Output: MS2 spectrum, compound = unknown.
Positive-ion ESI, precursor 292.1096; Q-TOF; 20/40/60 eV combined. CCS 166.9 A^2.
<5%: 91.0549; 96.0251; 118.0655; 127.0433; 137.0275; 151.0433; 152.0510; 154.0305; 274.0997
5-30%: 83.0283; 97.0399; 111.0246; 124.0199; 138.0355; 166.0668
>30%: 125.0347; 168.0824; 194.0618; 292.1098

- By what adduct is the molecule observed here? [M+H]+
- Formula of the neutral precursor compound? C14H14FN3O3
- Deduced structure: Cc1nnc(CC(=O)N2CC(C)Oc3c(F)cccc32)o1
